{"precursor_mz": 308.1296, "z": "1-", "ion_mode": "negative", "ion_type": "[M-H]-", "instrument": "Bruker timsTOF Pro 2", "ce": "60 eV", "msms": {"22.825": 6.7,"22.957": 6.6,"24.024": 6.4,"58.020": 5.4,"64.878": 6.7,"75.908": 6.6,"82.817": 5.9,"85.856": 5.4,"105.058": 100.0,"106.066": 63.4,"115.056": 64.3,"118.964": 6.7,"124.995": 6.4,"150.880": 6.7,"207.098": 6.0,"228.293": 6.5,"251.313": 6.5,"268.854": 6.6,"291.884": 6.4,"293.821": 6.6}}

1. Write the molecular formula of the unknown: C19H19NO3
2. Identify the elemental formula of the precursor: C19H18NO3-
3. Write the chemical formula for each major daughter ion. 115.056 C9H7-; 106.066 C7H8N-; 105.058 C7H7N-
4. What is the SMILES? Cc1ccccc1C1CC1C(=O)Nc1cccc(CC(=O)O)c1
